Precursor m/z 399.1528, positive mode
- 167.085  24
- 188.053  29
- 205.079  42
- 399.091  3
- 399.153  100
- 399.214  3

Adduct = [M+H]+
Neutral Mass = 398.1453
Candidate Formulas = C25H22N2OS (+0.6 ppm), C19H27ClF4S (-0.7 ppm), C19H25Cl2FN4 (+3.8 ppm), C26H23O2P (+4.9 ppm); 75 CHNOPSFCl formulas within 5 ppm
Formula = C25H22N2OS
Fragments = 205.079 C11H13N2S+, 188.053 C11H10NS+, 167.085 C13H11+
Smiles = O=C(NCCc1csc(-c2ccccc2)n1)C(c1ccccc1)c1ccccc1
Instrument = Orbitrap ID-X
Collision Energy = NCE 20%
